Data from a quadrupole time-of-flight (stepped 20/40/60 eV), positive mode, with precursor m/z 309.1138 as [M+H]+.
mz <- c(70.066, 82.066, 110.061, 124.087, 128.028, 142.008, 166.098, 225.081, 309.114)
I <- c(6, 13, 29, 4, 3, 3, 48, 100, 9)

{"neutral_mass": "308.1055", "precursor_ion": "C12H17N6O2S+", "fragments": "225.081 C9H13N4OS+, 166.098 C8H12N3O+, 110.061 C6H8NO+, 82.066 C5H8N+, 70.066 C4H8N+", "diagnostic_ions": "70.066 = pyrrolinium (proline/pyrrolidine immonium)", "formula": "C12H16N6O2S", "rdbe": "8", "smiles": "Cc1nc(C2CCCN2CC(=O)Nc2nnc(C)s2)no1"}
